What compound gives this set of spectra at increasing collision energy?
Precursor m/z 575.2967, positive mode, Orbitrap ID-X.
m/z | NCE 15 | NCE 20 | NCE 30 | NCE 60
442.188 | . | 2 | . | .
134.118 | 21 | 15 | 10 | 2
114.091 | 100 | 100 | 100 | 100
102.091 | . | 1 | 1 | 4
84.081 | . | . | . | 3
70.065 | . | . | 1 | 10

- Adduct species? [M+H]+
- Assign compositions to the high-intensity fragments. 134.118 C6H16NO2+; 114.091 C6H12NO+
- Molecular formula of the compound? C30H42N2O9
- Which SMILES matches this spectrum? CCc1c(O)cc(O)c(C(=O)c2ccc(OCCN3CCOCC3)c(OC)c2)c1CC(=O)N(CCOC)CCOC
